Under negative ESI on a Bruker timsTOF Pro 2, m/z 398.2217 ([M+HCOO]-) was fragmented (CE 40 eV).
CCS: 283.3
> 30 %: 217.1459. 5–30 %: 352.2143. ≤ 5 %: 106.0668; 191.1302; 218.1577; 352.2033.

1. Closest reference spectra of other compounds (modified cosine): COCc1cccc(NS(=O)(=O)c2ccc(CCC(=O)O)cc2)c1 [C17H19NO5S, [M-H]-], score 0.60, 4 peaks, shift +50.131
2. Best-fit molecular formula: C20H27N5O
3. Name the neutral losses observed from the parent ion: CH2O2 (formic acid from the adduct) to 352.2143
4. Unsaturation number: 10
5. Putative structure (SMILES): CC(C(=O)N(C)c1ccccc1)N1CCC(c2n[nH]c(C3CC3)n2)CC1
6. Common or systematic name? 2-[4-(5-cyclopropyl-1H-1,2,4-triazol-3-yl)piperidin-1-yl]-N-methyl-N-phenylpropanamide
